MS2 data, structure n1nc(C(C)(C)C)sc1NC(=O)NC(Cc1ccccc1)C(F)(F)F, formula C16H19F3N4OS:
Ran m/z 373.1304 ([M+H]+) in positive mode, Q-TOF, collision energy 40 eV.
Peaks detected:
{"productMz": [75.0011, 102.0123, 127.9916, 143.0517, 158.0754, 160.0715, 184.0545],
 "abundance": [39, 321, 74, 49, 999, 54, 274],
 "assignment": ["", "C2H4N3S+", "C3H2N3OS+", "", "", "", "C7H10N3OS+"]}
CCS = 185.0
